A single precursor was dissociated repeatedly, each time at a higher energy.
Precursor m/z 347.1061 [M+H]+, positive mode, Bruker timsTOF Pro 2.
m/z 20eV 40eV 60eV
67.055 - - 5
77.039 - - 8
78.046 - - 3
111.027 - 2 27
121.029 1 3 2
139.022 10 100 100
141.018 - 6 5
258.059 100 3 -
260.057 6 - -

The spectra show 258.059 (C14H12NO2S+) as the strongest signal at low energy, with 139.022 (C7H7OS+) taking its place at high energy.
FRAGMENTS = 258.059 C14H12NO2S+, 139.022 C7H7OS+, 111.027 C6H7S+
FORMULA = C17H18N2O4S
SMILES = Cc1cc(C(=O)Nc2ccc(C(=O)NCCC(=O)O)cc2)c(C)s1
NAME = 3-{[4-(2,5-dimethylthiophene-3-amido)phenyl]formamido}propanoic acid
